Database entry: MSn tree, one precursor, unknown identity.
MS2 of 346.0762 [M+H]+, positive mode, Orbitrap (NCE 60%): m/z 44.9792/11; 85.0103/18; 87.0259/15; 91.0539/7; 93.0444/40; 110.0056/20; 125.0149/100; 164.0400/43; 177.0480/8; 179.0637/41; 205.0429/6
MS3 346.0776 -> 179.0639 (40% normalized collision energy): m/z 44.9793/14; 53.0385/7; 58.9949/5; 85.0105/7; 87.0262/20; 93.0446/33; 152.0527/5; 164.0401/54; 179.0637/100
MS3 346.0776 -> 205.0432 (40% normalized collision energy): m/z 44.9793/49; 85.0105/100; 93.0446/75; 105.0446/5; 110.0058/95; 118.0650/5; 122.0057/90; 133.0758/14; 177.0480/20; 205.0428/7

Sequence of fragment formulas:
C17H17ClN3OS+ -(C8H6ClNO)-> C9H11N2S+
C17H17ClN3OS+ -(C7H8ClN)-> C10H9N2OS+
{"formula": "C17H16ClN3OS", "smiles": "CCc1nc(-n2cccc2)sc1C(=O)NCc1ccccc1Cl"}
